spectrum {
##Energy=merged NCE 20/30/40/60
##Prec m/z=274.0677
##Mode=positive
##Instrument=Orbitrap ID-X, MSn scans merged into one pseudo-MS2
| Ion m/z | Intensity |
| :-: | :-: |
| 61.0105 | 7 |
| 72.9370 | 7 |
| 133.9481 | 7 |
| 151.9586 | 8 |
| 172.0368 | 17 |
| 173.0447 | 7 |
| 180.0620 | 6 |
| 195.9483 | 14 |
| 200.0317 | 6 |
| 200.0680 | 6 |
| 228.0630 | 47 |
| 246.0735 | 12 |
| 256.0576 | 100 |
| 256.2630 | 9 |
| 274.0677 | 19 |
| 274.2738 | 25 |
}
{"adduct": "[M+H]+", "neutral_mass": "273.0613", "candidate_formulas": "C10H15N3O2S2 (-0.5 ppm), C8H9F2N7S (-1.5 ppm), C9H11N3O7 (+2.7 ppm), C12H10F3NO3 (-3.1 ppm), C10H10ClF2N5 (+4.2 ppm); 18 CHNOPSFCl formulas within 5 ppm", "formula": "C12H10F3NO3", "smiles": "O=C(O)c1cc(N2CCCC2=O)cc(C(F)(F)F)c1"}
